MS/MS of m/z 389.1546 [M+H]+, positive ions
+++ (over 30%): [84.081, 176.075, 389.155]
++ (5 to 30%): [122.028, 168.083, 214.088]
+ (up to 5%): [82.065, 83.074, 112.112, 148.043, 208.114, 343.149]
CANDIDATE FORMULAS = C17H25FN2O5S (+1.3 ppm), C19H26ClFO5 (+5.3 ppm), C14H27Cl2FN4O3 (+7.5 ppm), C20H27ClF2OS (+8.8 ppm); 127 CHNOPSFCl formulas within 10 ppm
FORMULA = C17H25FN2O5S
SMILES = CCS(=O)(=O)N1CCC(N(CCOc2ccccc2F)CC(=O)O)CC1
INSTRUMENT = Bruker timsTOF Pro 2
COLLISION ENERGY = 20/40/60 eV combined
CCS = 188.8
